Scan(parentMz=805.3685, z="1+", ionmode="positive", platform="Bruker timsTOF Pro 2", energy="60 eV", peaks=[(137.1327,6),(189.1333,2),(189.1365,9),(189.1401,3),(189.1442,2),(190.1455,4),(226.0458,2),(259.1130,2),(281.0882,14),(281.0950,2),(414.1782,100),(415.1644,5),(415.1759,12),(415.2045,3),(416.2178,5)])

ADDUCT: [2M+Na]+
FORMULA: C23H25N3O3
FRAGMENTS: 414.1782 C23H25N3NaO3+, 189.1365 C10H18N2Na+
SMILES: COc1ccc2nc(C(=O)NCC(O)CN3CCc4ccccc4C3)ccc2c1
